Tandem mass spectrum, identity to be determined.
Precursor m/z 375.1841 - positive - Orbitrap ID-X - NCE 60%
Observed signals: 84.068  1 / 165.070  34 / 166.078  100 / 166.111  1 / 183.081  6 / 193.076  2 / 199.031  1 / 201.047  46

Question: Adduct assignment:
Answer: [M+H]+
Question: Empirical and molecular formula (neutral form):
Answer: C21H27ClN2O2
Question: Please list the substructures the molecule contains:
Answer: alcohol; tertiary amine; benzene ring; piperazine; aryl chloride
Question: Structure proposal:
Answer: OCCOCCN1CCN(C(c2ccccc2)c2ccc(Cl)cc2)CC1
Question: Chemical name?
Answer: hydroxyzine
